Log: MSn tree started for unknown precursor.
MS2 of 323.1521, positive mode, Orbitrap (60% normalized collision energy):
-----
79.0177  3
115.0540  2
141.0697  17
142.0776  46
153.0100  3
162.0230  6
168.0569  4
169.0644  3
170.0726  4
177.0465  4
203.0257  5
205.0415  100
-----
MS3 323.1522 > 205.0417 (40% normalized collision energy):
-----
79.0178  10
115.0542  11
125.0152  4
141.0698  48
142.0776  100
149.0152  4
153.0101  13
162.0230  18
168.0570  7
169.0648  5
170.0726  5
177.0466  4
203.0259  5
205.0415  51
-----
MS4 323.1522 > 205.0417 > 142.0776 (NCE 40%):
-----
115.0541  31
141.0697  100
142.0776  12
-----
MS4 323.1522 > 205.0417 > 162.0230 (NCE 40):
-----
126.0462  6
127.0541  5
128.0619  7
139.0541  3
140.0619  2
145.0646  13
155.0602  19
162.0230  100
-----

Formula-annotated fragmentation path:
C17H24ClN2O2+ -(C5H14N2O)-> C12H10ClO+ -(CClO)-> C11H10+
C17H24ClN2O2+ -(C5H14N2O)-> C12H10ClO+ -(C2H3O)-> C10H7Cl+
Q: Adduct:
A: [M+H]+
Q: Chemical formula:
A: C17H23ClN2O2
Q: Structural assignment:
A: C(CNCc1ccc(-c2cccc(Cl)c2C)o1)NCC(C)O
